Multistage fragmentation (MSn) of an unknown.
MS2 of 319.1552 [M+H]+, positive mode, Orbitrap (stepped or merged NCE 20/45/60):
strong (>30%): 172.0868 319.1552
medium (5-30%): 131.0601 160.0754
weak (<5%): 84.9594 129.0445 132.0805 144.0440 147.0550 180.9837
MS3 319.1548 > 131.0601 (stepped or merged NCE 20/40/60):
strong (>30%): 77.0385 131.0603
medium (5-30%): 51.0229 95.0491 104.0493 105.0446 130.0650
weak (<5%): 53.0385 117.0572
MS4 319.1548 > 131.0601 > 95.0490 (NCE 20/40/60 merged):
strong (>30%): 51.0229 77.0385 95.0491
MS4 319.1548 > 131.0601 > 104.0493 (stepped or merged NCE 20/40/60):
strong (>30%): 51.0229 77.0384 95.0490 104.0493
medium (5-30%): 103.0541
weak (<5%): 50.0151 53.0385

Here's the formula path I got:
C19H19N4O+ -(C11H12N2O)-> C8H7N2+ -(CHN)-> C7H6N+
FORMULA	C19H18N4O
SMILES	c1cccc2ncc(N3CC4CC(C3)c3cccc(=O)n3C4)nc12
